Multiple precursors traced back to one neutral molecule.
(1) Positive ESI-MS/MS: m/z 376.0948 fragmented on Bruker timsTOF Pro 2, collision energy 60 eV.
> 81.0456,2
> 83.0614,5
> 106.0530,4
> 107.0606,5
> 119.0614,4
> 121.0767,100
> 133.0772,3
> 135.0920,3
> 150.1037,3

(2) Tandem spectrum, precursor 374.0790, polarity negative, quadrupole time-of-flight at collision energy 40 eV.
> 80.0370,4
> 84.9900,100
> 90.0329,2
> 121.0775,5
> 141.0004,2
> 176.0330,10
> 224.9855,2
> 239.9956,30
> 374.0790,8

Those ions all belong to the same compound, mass 375.0875 from 376.0948 as [M+H]+; 375.0863 from 374.0790 as [M-H]-.
Chemical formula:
C15H16F3N3O3S
Which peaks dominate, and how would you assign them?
from the [M-H]- precursor, 239.9956 C7H5F3NO3S-, 121.0775 C7H9N2-, 84.9900 CF3O-
What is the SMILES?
O=S(=O)(NCC1CCn2ccnc2C1)c1ccccc1OC(F)(F)F
